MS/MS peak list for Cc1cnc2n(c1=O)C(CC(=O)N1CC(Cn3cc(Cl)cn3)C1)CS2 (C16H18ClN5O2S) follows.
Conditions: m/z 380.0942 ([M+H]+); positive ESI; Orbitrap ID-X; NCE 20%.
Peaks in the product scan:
136.0753 : 42 <C8H10NO+> / 172.0634 : 62 <C7H11ClN3+> / 173.0474 : 33 / 198.0426 : 82 <C8H9ClN3O+> / 209.0377 : 170 <C9H9N2O2S+> / 238.0739 : 336 <C11H13ClN3O+> / 270.0459 : 26 <C11H13ClN3OS+> / 380.0938 : 1000 <C16H19ClN5O2S+>
